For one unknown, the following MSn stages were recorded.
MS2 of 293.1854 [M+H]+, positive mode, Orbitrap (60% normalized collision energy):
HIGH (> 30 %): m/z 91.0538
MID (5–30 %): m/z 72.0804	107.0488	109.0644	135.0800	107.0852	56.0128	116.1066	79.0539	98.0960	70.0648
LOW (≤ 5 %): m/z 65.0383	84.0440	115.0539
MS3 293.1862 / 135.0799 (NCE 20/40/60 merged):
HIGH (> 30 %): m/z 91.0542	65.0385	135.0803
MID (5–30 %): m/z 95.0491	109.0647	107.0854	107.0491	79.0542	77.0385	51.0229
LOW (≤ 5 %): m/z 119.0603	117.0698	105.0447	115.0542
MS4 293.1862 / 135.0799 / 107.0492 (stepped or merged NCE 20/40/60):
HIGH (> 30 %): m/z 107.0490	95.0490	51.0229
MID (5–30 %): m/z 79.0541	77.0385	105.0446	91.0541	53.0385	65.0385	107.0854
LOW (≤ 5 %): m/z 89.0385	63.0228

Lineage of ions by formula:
C16H25N2O3+, minus C7H14N2O2 gives C9H11O+, minus C2H4 gives C7H7O+
{"formula": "C16H24N2O3", "smiles": "CCOc1ccccc1CNC(=O)N1CCCOC(C)C1"}
